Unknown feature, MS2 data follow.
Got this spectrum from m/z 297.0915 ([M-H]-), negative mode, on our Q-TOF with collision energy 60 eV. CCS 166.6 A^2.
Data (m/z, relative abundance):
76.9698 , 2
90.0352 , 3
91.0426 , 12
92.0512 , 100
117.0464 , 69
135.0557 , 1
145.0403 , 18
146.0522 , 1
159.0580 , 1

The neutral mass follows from [M-H]- as 297.0915 + 1.0073 = 298.0988 Da.
We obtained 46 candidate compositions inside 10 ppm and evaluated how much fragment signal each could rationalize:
C13H18N2O4S +0.2 ppm, 100%
C11H12F2N6O2 -0.7 ppm, 99%
C14H11FN6O +3.2 ppm, 99%
C14H14N6S -4.3 ppm, 99%
Evidence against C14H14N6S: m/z 76.9698 is matched only by CHO2S- from C13H18N2O4S.
C13H18N2O4S was retained as the molecular formula: +0.2 ppm, RDBE 6, best fragment agreement.
The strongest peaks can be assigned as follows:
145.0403 C8H5N2O-, loss of C5H12O3S
117.0464 C7H5N2-, loss of C6H12O4S
92.0512 C6H6N-, loss of C7H11NO4S
91.0426 C6H5N-, loss of C7H12NO4S
Cleavage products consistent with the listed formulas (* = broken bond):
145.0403 *CNC(=O)c1ccccc1N*
92.0512 *Nc1ccccc1*
91.0426 *Nc1ccccc1*
All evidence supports C13H18N2O4S with the connectivity CS(=O)(=O)Nc1ccccc1C(=O)NCC1CCCO1.
